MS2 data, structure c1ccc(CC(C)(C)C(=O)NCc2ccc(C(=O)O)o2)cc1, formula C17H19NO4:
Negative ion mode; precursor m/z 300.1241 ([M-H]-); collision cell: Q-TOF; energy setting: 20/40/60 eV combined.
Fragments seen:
mz,intensity,formula
95.037,4,C5H5NO-
96.046,28,C5H6NO-
123.032,3,C6H5NO2-
165.079,4,C9H11NO2-
176.108,21,C11H14NO-
200.108,8,
238.125,9,C16H16NO-
256.135,100,C16H18NO2-
